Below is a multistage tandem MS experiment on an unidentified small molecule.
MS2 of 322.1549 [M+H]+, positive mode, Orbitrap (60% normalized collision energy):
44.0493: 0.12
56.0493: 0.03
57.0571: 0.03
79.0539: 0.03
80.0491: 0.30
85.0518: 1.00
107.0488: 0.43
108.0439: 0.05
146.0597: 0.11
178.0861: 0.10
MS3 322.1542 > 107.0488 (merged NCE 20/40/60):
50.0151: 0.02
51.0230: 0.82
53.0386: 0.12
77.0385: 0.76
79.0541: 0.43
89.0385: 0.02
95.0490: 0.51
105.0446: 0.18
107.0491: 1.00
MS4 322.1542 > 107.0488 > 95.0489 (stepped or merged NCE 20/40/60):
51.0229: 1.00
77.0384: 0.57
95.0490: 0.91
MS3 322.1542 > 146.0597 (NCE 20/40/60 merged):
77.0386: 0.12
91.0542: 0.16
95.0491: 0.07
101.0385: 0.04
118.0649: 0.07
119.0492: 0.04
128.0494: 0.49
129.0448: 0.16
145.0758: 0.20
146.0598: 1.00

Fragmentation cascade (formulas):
C19H20N3O2+ -(C12H13N3O)-> C7H7O+ -(C)-> C6H7O+
C19H20N3O2+ -(C10H12N2O)-> C9H8NO+
1. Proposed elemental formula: C19H19N3O2
2. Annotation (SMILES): c1(-c2ccccc2)cnn(CCNC(=O)COc2ccccc2)c1
